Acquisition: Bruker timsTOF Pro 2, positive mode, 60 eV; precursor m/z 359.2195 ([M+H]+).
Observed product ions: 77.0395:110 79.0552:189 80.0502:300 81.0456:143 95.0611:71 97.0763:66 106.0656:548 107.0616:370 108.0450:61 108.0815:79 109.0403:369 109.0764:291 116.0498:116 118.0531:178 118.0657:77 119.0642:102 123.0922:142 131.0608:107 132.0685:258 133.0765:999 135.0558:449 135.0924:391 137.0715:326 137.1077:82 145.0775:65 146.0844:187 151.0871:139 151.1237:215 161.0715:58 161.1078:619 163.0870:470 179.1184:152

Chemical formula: C18H26N6O2. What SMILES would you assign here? CCn1cc(C(=O)N2CCCC(n3cncn3)C2)c(C2CCOCC2)n1.
